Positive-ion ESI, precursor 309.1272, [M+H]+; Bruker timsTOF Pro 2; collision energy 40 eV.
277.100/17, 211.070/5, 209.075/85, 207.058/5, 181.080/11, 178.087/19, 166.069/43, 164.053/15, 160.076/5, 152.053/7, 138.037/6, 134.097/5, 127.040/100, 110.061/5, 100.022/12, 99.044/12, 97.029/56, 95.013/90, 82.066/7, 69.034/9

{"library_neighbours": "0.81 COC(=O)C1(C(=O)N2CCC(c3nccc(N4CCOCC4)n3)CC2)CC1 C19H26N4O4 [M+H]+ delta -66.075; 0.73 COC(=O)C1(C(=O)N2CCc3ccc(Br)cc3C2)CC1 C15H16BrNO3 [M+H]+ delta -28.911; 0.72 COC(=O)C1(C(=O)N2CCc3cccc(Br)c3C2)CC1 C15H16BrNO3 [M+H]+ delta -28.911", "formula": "C15H20N2O3S", "fragments": "209.075 C10H13N2OS+, 127.040 C6H7O3+, 95.013 C5H3O2+", "rdbe": "7", "groups": "ester, amide, methoxy, piperidine, thiazole", "name": "methyl 1-[4-(4-methyl-1,3-thiazol-2-yl)piperidine-1-carbonyl]cyclopropane-1-carboxylate", "smiles": "O=C(OC)C1(C(=O)N2CCC(c3nc(C)cs3)CC2)CC1"}
